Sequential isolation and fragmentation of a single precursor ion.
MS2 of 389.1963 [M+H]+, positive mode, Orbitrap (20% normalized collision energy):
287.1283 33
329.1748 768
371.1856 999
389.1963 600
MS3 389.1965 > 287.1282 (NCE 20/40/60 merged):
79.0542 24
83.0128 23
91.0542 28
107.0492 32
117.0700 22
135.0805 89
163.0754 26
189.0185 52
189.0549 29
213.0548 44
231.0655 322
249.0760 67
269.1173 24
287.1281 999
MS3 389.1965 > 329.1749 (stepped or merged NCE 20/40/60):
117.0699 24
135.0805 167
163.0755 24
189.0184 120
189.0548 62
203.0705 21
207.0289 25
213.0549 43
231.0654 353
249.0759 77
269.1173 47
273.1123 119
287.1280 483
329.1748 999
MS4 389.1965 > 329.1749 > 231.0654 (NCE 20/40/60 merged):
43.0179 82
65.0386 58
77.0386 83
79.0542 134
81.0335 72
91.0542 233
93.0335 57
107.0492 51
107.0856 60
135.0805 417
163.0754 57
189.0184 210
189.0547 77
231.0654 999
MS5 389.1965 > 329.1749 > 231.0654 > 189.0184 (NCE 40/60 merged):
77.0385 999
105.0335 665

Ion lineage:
C22H29O6+ -(C5H10O2)-> C17H19O4+
C22H29O6+ -(C2H4O2)-> C20H25O4+ -(C7H14)-> C13H11O4+ -(C3H6)-> C10H5O4+
Q: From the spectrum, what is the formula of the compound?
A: C22H28O6
Q: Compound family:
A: Benzopyrans / 1-benzopyrans
Q: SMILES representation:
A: CCCC(CC(=O)O)c1c2c(c(O)c3c1OC(C)C(C)C3=O)C=CC(C)(C)O2
Q: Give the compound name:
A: Isoapetalic acid
